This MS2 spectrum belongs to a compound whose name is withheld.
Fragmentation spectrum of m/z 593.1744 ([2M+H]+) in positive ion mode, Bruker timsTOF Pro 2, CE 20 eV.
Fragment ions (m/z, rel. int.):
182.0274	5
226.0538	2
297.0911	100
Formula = C13H16N2O4S
Rdbe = 7
Groups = carboxylic acid; amide; pyrrolidine; thiophene
Smiles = N1(C(=O)c2ccc(CNC(C)=O)s2)CCCC1C(=O)O
